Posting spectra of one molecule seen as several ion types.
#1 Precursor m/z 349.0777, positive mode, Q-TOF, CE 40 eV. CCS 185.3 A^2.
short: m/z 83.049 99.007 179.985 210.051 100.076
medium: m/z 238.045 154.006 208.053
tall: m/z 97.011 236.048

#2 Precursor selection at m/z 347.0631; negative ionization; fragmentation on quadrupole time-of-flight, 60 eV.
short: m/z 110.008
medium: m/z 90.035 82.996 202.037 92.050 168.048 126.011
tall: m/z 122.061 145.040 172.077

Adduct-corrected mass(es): 348.0704 from 349.0777 as [M+H]+, 348.0704 from 347.0631 as [M-H]-.
{"formula": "C17H17ClN2O2S", "fragments": "from the [M-H]- precursor, 172.077 C11H10NO-, 145.040 C8H5N2O-, 92.050 C6H6N-, 90.035 C6H4N-, 82.996 C4H3S-", "smiles": "CC1CC1C(=O)Nc1ccc(Cl)c(C(=O)NCc2cccs2)c1"}
